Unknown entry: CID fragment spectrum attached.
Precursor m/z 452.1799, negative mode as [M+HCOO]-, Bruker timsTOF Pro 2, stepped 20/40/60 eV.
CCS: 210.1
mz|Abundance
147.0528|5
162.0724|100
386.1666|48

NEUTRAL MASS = 407.1809
PRECURSOR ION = C25H24F2N3O3-
FRAGMENTS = 386.1666 C24H21FN3O-, 162.0724 C10H9FN-
FORMULA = C24H23F2N3O
RDBE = 14
GROUPS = amide; benzene ring; imidazole; aryl fluoride
SMILES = O=C(NCC1(c2c(F)cccc2F)CC1)C1CCn2c(cnc2-c2ccccc2)C1
